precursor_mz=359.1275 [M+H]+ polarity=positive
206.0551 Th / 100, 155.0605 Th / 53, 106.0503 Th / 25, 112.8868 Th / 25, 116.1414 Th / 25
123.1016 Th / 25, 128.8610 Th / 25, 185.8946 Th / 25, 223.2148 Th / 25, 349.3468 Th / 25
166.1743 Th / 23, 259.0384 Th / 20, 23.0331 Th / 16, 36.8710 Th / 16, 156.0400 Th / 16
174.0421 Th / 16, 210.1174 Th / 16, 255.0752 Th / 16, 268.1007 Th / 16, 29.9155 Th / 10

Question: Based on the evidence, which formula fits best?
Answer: C18H19ClN4O2
Question: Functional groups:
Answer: urea; benzene ring; furan; pyrazole; aryl chloride
Question: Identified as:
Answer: 3-[1-(2-chlorophenyl)-4-methyl-1H-pyrazol-3-yl]-1-[1-(furan-2-yl)ethyl]-1-methylurea
Question: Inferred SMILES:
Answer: O=C(Nc1nn(-c2ccccc2Cl)cc1C)N(C)C(C)c1ccco1
Question: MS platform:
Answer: Bruker timsTOF Pro 2
Question: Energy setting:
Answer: 60 eV
Question: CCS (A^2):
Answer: 254.8
